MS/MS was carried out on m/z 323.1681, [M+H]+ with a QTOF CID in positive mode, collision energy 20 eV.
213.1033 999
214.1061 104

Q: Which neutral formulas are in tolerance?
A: C16H20F2N4O (+0.9 ppm), C15H27FO4S (-1.8 ppm), C12H27N4O2PS (+4.9 ppm), C16H23FN4S (-6.0 ppm); 32 CHNOPSFCl formulas within 10 ppm
Q: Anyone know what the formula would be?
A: C16H20F2N4O
Q: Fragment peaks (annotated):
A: 213.1033 C13H13N2O+
Q: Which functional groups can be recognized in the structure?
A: amide, primary amine, pyridine
Q: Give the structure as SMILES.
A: Cc1cc(C(=O)NCC(F)(F)CN)c(C)n1Cc1ccncc1
